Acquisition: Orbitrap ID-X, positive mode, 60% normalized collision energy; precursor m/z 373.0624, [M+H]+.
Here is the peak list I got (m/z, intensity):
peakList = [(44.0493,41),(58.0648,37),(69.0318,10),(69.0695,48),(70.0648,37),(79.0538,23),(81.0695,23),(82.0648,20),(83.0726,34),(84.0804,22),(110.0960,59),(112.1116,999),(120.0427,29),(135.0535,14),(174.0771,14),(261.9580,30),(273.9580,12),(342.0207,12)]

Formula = C12H17IN6
Smiles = CN1CCC(Cn2nc(I)c3c(N)ncnc32)CC1
